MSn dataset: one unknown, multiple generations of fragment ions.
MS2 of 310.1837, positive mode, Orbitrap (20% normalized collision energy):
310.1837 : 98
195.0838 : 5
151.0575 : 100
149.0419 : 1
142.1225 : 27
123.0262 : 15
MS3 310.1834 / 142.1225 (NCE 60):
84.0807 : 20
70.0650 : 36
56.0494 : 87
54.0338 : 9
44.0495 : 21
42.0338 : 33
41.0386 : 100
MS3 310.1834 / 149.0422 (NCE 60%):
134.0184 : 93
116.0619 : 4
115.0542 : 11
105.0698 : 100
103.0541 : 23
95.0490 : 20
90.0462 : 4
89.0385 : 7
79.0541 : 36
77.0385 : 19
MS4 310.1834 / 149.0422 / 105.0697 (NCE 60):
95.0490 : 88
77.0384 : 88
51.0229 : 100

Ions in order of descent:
C17H28NO2S+, minus C9H12OS gives C8H16NO+
C17H28NO2S+, minus C8H19NO2 gives C9H9S+, minus CS gives C8H9+
Anyone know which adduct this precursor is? [M+H]+
What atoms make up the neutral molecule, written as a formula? C17H27NO2S
Canonical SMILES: Cc1ccc(SCCOCCN2CC(C)OC(C)C2)cc1
